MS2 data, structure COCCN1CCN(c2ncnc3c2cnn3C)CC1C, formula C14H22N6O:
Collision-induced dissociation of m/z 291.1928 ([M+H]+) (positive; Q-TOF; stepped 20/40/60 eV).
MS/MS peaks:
133.0517, 26%; 174.0782, 12%; 176.0939, 74%; 190.1094, 62%; 216.1250, 100%; 291.1933, 47%
